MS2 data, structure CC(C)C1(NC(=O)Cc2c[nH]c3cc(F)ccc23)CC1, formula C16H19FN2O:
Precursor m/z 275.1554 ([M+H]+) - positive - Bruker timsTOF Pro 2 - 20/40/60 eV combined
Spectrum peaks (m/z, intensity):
(275.1562; 2) (C16H20FN2O+)|(148.0567; 100) (C9H7FN+)|(146.0413; 4) (C9H5FN+)|(128.0506; 10)|(121.0457; 3)|(101.0397; 13)|(100.1132; 71) (C6H14N+)|(83.0867; 3) (C6H11+)|(75.0243; 2)
